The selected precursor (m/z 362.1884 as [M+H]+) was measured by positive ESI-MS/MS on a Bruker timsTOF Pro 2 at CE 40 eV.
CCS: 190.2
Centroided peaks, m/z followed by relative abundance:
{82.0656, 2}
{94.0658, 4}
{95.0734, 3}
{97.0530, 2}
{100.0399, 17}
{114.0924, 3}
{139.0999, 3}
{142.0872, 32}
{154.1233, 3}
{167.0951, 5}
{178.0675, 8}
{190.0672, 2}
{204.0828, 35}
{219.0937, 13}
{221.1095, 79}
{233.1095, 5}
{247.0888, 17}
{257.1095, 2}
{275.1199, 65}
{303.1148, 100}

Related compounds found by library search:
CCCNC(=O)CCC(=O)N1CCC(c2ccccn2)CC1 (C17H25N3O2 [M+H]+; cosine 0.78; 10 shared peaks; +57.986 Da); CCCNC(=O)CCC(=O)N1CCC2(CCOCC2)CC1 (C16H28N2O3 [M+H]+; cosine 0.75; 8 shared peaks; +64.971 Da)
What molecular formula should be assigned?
C19H24FN3O3
SMILES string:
CCCNC(=O)CCC(=O)N1CCC(c2noc3cc(F)ccc23)CC1
